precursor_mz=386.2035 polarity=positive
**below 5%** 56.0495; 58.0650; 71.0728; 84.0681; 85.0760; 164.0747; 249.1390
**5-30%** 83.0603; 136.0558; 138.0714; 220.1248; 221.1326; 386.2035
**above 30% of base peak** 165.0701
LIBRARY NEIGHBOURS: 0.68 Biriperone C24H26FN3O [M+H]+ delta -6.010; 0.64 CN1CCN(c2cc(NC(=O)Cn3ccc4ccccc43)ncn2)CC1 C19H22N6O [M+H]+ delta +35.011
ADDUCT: [M+H]+
CANDIDATE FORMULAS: C25H24FN3 (+2.1 ppm), C17H37ClNO2PS (-2.3 ppm), C18H32N3O2PS (+2.4 ppm), C17H25F6N3 (+2.5 ppm), C14H32FN5O2S2 (-5.0 ppm); 30 CHNOPSFCl formulas within 5 ppm
FORMULA: C25H24FN3
PRECURSOR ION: C25H25FN3+
FRAGMENTS: 221.1326 C17H17+; 220.1248 C12H15FN3+; 165.0701 C13H9+; 138.0714 C8H9FN+; 83.0603 C4H7N2+
GROUPS: tertiary amine; benzene ring; piperazine; aryl fluoride
SMILES: CC(=NN1CCN(C2c3ccccc3-c3ccccc32)CC1)c1ccc(F)cc1
INSTRUMENT: Orbitrap ID-X
COLLISION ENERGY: stepped or merged NCE 20/30/60
